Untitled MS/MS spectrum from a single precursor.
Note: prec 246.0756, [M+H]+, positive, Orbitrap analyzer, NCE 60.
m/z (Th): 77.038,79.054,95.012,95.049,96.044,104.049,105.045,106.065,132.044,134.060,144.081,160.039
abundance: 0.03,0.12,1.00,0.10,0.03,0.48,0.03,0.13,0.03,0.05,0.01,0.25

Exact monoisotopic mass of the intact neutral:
245.0688
Can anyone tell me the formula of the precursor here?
C13H12NO4+
Annotated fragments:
160.039 C9H6NO2+, 104.049 C7H6N+, 95.012 C5H3O2+
m/z 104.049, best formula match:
C7H6N+
What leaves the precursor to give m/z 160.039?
C4H6O2
Anything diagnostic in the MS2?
77.038 = phenyl
Molecular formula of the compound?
C13H11NO4
DBE:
9
What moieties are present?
carboxylic acid; amide; benzene ring; furan
Putative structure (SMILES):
Cc1cccc(C(=O)O)c1NC(=O)c1ccco1
What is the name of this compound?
2-(furan-2-amido)-3-methylbenzoic acid
